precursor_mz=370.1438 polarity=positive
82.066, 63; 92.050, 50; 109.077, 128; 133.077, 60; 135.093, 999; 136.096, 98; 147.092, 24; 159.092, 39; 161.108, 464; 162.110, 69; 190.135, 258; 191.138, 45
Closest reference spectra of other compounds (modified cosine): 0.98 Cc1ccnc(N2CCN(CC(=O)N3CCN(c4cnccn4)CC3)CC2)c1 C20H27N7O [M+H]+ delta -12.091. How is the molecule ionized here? [M+H]+. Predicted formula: C19H20ClN5O. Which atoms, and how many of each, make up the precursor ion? C19H21ClN5O+. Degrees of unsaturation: 12. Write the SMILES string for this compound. C(c1nc2ccc(Cl)cc2c(=O)[nH]1)N1CCN(c2cc(C)ccn2)CC1. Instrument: Bruker timsTOF Pro 2. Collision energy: 40 eV. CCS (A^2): 191.2.
